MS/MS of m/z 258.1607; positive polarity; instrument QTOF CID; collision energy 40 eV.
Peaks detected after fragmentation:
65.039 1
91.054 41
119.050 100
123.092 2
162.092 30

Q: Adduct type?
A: [M+H]+
Q: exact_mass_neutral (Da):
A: 257.1528
Q: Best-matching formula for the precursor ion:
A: C15H20N3O+
Q: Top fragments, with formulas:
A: 162.092 C10H12NO+, 119.050 C8H7O+, 91.054 C7H7+
Q: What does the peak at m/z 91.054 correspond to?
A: C7H7+
Q: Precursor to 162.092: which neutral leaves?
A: C5H8N2
Q: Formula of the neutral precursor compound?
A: C15H19N3O
Q: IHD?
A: 8
Q: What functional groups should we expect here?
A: amide; benzene ring; pyrazole
Q: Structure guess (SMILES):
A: Cc1ccc(C(=O)NCCn2nc(C)cc2C)cc1
